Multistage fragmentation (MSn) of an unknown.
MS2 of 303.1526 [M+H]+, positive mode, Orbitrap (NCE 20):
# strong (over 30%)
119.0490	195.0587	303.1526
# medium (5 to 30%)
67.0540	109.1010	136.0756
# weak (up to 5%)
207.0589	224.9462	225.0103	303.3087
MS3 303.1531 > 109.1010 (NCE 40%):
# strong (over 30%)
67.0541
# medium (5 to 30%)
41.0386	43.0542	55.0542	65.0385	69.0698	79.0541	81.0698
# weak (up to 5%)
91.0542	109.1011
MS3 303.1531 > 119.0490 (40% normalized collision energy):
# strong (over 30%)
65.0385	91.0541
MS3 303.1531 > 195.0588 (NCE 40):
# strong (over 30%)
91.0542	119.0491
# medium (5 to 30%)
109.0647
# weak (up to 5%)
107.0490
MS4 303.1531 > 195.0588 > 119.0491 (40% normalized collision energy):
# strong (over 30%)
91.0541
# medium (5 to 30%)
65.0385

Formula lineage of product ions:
C17H23N2OS+ -(C9H10N2OS)-> C8H13+
C17H23N2OS+ -(C9H16N2S)-> C8H7O+
C17H23N2OS+ -(C8H12)-> C9H11N2OS+ -(CH4N2S)-> C8H7O+
1. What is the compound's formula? C17H22N2OS
2. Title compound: N-({[2-(1-cyclohexen-1-yl)ethyl]amino}carbonothioyl)-2-methylbenzamide
3. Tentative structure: Cc1ccccc1C(=O)NC(=S)NCCC1=CCCCC1
